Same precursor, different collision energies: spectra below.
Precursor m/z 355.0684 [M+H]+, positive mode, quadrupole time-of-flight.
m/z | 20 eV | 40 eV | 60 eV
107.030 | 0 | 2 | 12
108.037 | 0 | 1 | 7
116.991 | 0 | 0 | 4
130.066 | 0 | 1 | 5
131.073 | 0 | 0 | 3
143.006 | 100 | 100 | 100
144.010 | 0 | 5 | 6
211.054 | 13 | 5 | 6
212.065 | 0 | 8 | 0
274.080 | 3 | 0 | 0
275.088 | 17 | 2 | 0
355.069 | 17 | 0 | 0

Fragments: 211.054 C9H11N2O2S+, 143.006 C7H5ClF+, 107.030 C7H4F+
Formula: C16H16ClFN2O2S
Smiles: NS(=O)(=O)c1ccc2c(c1)N(Cc1ccc(F)cc1Cl)CCC2
